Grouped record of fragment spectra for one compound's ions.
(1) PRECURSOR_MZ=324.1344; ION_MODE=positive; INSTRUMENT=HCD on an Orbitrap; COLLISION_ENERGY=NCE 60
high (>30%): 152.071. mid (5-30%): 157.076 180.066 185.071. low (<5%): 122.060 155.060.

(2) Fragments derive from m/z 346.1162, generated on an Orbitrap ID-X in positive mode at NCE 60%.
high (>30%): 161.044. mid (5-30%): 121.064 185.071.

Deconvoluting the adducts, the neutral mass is 323.1271 from 324.1344 as [M+H]+; 323.1270 from 346.1162 as [M+Na]+.
What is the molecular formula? C18H17N3O3. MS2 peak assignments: from the [M+H]+ precursor, 185.071 C11H9N2O+; 180.066 C9H10NO3+; 157.076 C10H9N2+; 152.071 C8H10NO2+; 122.060 C7H8NO+. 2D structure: Cc1cc(=O)c(OCC(=O)Nc2cccc3cccnc23)cn1C.
